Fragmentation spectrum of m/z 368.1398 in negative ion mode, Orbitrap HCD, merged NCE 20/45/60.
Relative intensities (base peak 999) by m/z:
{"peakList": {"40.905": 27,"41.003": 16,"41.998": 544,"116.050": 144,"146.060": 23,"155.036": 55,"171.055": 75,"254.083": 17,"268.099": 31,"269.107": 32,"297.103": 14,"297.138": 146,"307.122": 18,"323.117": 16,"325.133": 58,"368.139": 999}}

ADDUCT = [M-H]-
FORMULA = C23H19N3O2
NAME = Tivantinib
SMILES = O=C1NC(=O)C(c2cn3c4c(cccc24)CCC3)C1c1c[nH]c2ccccc12
